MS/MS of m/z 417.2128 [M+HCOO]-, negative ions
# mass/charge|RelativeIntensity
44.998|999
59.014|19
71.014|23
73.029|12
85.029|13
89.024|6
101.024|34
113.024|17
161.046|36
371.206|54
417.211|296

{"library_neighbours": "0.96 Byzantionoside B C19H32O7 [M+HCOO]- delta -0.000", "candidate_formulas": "C17H34F2O4S (0.0 ppm), C19H32O7 (-0.6 ppm), C13H33FN6OS2 (+1.3 ppm), C11H30FN8O3P (-4.4 ppm); 27 CHNOPSFCl formulas within 5 ppm", "formula": "C19H32O7", "class": "Lipids and lipid-like molecules > Prenol lipids", "smiles": "CC(=O)C=CC1C(C)CC(OC2OC(CO)C(O)C(O)C2O)CC1(C)C", "reported_from": "Alangium premnifolium", "instrument": "Orbitrap ID-X, MSn scans merged into one pseudo-MS2", "collision_energy": "stepped or merged NCE 15/20/40/60"}
